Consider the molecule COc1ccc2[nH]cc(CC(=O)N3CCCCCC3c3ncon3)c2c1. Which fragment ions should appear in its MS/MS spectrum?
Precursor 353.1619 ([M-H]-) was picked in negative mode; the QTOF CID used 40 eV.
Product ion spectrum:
MAJOR (>30%)	69.010 [C2HN2O-]; 131.037
MODERATE (5-30%)	144.044 [C9H6NO-]; 145.052; 146.061 [C9H8NO-]; 158.061 [C10H8NO-]; 166.099 [C8H12N3O-]; 178.099 [C9H12N3O-]; 194.092 [C9H12N3O2-]; 266.107; 268.122 [C16H16N2O2-]; 283.136
MINOR (<5%)	159.030; 171.030; 186.054; 293.115
Collision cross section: 181.5
